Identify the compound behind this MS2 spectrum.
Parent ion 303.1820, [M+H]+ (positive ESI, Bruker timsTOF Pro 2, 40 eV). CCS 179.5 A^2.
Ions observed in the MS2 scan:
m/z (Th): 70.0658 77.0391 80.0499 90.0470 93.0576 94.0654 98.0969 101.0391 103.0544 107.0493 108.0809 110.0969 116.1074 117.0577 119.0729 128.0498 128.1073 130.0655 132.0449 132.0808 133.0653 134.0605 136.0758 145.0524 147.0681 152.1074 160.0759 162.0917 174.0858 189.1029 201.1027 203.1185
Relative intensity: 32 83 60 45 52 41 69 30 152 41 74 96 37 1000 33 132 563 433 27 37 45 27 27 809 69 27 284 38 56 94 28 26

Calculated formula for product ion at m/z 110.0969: C7H12N+
Telltale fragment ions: 77.0391 = phenyl
Neutral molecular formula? C16H22N4O2
How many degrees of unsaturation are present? 8
functional_groups: methoxy, tertiary amine, benzene ring, morpholine
Which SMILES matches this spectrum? COc1cccc(-n2cc(CN3CC(C)OC(C)C3)nn2)c1
